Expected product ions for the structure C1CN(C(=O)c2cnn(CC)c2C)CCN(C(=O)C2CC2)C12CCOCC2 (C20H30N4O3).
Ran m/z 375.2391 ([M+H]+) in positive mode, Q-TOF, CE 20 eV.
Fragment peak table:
375.2391:0.48 C20H31N4O3+
307.2132:0.18 C16H27N4O2+
277.1661:0.19 C14H21N4O2+
265.1666:0.82 C13H21N4O2+
221.1654:0.63 C13H21N2O+
155.0831:0.03 C7H11N2O2+
137.0717:1.00 C7H9N2O+
123.0930:0.04 C7H11N2+
112.0762:0.03 C6H10NO+
111.0923:0.15 C6H11N2+
109.0396:0.02 C5H5N2O+
CCS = 186.5
